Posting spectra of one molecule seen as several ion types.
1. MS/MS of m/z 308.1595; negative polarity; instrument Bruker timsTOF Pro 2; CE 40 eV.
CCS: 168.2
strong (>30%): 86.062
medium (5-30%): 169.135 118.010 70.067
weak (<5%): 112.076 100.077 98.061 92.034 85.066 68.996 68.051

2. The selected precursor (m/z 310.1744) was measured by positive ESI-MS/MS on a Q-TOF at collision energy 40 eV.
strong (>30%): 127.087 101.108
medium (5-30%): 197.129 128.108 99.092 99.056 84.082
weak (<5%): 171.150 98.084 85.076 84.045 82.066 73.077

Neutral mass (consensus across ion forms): 309.1668 from 308.1595 as [M-H]-; 309.1671 from 310.1744 as [M+H]+
1. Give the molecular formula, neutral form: C13H22F3N3O2
2. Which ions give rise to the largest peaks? from the [M+H]+ precursor, 127.087 C6H11N2O+, 101.108 C5H13N2+, 99.092 C5H11N2+, 99.056 C4H7N2O+, 84.082 C5H10N+
3. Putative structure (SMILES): CC(C)C(=O)N1CCCN(C(=O)NC(C)C(F)(F)F)CC1
